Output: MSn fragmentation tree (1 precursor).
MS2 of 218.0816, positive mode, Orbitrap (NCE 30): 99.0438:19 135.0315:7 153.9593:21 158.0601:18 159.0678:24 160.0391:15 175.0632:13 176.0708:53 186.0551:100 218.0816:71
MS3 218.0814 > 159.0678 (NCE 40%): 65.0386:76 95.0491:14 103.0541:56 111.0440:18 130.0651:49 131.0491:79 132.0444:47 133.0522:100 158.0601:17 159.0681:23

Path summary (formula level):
C12H12NO3+ -(C2H3O2)-> C10H9NO+
Adduct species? [M+H-H2O]+
Proposed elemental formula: C12H13NO4
Which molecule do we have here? 3-(4-HYDROXYPHENYL)-4,5-DIHYDRO-5-ISOXAZOLE-ACETIC ACID METHYL ESTER
Compound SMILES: COC(=O)CC1CC(c2ccc(O)cc2)=NO1
